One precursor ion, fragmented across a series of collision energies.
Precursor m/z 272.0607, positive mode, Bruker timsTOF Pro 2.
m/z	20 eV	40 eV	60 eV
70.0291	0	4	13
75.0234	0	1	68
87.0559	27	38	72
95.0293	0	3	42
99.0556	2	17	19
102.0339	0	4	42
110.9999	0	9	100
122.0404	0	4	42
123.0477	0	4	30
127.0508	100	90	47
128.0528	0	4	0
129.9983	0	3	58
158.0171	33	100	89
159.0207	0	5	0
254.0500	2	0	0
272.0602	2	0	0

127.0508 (C5H7N2O2+) dominates at low energy and 110.9999 (C6H4Cl+) at high energy.
Adduct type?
[M+H]+
Which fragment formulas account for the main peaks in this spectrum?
158.0171 C7H6ClFN+, 129.9983 C6H4ClF+, 127.0508 C5H7N2O2+, 123.0477 C7H6FN+, 122.0404 C7H5FN+, 110.9999 C6H4Cl+, 102.0339 C7H4N+, 99.0556 C4H7N2O+
Formula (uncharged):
C11H11ClFN3O2
Can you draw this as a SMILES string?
O=C(CNc1cccc(Cl)c1F)N1CCNC1=O
